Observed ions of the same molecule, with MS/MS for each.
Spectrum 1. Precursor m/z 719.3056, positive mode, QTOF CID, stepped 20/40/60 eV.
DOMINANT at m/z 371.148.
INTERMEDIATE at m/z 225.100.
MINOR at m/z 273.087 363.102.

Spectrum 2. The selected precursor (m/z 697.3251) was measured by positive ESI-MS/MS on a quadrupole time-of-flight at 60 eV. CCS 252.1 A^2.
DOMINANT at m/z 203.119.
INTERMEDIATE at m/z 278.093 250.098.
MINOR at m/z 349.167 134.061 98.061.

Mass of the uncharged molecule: 348.1582 from 719.3056 as [2M+Na]+; 348.1589 from 697.3251 as [2M+H]+.
FORMULA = C20H20N4O2
FRAGMENTS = from the [2M+Na]+ precursor, 371.148 C20H20N4NaO2+, 225.100 C12H14N2NaO+
SMILES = O=C(c1cccc(NCc2noc(-c3ccccc3)n2)c1)N1CCCC1
